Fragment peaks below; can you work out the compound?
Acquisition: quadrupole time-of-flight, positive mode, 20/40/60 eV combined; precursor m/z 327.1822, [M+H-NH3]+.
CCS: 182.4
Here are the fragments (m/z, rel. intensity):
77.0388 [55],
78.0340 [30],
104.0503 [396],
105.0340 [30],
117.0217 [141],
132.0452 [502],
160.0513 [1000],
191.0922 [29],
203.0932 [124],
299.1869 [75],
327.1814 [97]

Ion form [M+H-NH3]+; neutral M computed as 327.1822 + 16.0193 = 343.2015.
10 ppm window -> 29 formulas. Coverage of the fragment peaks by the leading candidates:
C15H26FN5O3 -1.4 ppm, 95%
C9H27FN9O2P +1.6 ppm, 95%
C18H25N5O2 +1.9 ppm, 100%
C16H30N3O3P -2.9 ppm, 100%
C13H26ClN9 +4.4 ppm, 97%
Equal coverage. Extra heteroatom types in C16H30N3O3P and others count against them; C18H25N5O2 stands (+1.9 ppm, RDBE 9).
Working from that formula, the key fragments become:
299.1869 C17H23N4O+, loss of carbon monoxide (CO)
203.0932 C10H11N4O+, loss of C8H12O
160.0513 C8H6N3O+, loss of C10H17NO
105.0340 C7H5O+, loss of C11H18N4O; benzoyl
77.0388 C6H5+, loss of C12H18N4O2; phenyl
Product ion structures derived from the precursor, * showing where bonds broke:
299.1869 *CN(CCC1CCCCC1)C(=O)c1ccc2c(c1)nnn2C
160.0513 *C(=O)c1ccc2c(c1)nnn2C
Record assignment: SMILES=Cn1nnc2cc(C(=O)N(CCC3CCCCC3)CC(N)=O)ccc21; formula=C18H25N5O2
